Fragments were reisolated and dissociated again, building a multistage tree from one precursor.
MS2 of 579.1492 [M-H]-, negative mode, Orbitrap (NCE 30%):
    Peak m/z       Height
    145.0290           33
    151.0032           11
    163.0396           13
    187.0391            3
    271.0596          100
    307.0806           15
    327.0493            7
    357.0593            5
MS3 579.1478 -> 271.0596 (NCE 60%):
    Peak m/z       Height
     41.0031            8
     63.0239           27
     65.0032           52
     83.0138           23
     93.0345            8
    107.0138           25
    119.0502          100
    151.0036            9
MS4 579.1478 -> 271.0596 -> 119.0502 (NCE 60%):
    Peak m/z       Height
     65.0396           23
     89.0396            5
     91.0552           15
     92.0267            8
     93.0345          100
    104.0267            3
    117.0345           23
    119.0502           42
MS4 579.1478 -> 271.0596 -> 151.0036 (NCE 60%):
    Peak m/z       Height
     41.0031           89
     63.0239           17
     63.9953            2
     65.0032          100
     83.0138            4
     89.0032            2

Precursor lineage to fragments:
C30H27O12- -(C15H16O7)-> C15H11O5- -(C7H4O4)-> C8H7O-
C30H27O12- -(C15H16O7)-> C15H11O5- -(C8H8O)-> C7H3O4-
Question: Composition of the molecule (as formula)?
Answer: C30H28O12
Question: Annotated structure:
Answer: c1c(OC2OC(CO)C(O)C(OC(=O)C=Cc3ccc(O)cc3)C2O)cc2c(c1O)C(=O)CC(c1ccc(O)cc1)O2
Question: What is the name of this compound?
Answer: 7-[3-O-(4-Hydroxycinnamoyl)-beta-D-glucopyranosyloxy]-4',5-dihydroxyflavanone
Question: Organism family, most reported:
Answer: Euphorbiaceae
